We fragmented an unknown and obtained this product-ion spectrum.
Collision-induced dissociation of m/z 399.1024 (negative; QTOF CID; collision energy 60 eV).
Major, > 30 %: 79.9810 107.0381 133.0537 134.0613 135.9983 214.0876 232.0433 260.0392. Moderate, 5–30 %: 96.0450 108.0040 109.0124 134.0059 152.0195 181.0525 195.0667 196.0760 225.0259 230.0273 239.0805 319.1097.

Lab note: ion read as [M-H]-, so M = 399.1024 + 1.0073 = 400.1097 Da.
Taking C20H20N2O5S from the 196 candidates at 10 ppm (+1.0 ppm error, RDBE 12).
Can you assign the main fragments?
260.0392 C13H10NO3S-, loss of C7H9NO2
232.0433 C12H10NO2S-, loss of C8H9NO3
214.0876 C13H12NO2-, loss of C7H7NO3S
134.0613 C8H8NO-, loss of C12H11NO4S
107.0381 C6H5NO-, loss of C14H14NO4S
Explained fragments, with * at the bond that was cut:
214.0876 *c1cc(C(=O)NCc2ccco2)ccc1C
134.0613 *NC(=O)c1ccc(C)c(*)c1
107.0381 *Nc1ccccc1O*
Spectrum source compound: c1(C(=O)NCc2ccco2)ccc(C)c(S(=O)(=O)Nc2ccccc2OC)c1, C20H20N2O5S.
